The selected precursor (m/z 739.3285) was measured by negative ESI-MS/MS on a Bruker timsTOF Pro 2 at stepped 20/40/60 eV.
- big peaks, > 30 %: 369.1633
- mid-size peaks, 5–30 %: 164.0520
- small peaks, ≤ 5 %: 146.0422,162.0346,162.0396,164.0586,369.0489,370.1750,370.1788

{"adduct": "[2M-H]-", "neutral_mass": "370.1693", "formula": "C21H23FN2O3", "precursor_ion": "C42H45F2N4O6-", "smiles": "CC(C)OCc1cccc(CNC(=O)C2CC(=O)Nc3cc(F)ccc32)c1"}
